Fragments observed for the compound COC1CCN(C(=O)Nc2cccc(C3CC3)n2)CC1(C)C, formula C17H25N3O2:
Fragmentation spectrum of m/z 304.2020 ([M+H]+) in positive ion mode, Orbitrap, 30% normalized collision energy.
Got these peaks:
30-100% at m/z 144.1382 [C8H18NO+], 161.0709 [C9H9N2O+].
5-30% at m/z 112.1119 [C7H14N+], 304.2018 [C17H26N3O2+].
0-5% at m/z 170.1177 [C9H16NO2+].
